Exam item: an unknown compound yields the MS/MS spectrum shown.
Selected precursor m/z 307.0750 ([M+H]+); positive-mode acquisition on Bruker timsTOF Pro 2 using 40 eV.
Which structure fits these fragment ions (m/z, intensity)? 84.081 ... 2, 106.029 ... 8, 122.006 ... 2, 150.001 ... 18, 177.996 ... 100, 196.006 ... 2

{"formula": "C14H14N2O4S", "groups": "carboxylic acid; amide; piperidine; furan; thiazole", "smiles": "n1c(C(=O)N2CCCC(C(=O)O)C2)csc1-c1ccoc1", "name": "1-[2-(furan-3-yl)-1,3-thiazole-4-carbonyl]piperidine-3-carboxylic acid"}
